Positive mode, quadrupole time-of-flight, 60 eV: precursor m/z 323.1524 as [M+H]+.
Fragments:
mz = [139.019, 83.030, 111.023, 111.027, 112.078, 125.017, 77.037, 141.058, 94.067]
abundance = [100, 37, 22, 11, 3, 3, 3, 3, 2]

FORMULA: C15H19FN4O3
GROUPS: amide; phenol; tertiary amine; benzene ring; aryl fluoride
SMILES: CN(C)Cc1nc(C(C)(C)NC(=O)c2ccc(F)cc2O)no1
